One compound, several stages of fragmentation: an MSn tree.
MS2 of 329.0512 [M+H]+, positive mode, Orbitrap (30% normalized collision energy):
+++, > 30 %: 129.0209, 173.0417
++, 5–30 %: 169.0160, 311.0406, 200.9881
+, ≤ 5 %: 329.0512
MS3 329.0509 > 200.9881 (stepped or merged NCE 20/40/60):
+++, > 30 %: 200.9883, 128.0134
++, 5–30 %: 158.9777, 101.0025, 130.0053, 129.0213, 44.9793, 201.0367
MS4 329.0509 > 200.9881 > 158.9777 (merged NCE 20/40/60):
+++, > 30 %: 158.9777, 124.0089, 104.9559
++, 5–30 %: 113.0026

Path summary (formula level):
C17H14ClN2OS+ -(C10H8)-> C7H6ClN2OS+ -(C2H2O)-> C5H4ClN2S+
- What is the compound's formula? C17H13ClN2OS
- Best-matching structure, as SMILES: O=C(CSc1ccc2ccccc2c1)Nc1ccc(Cl)cn1
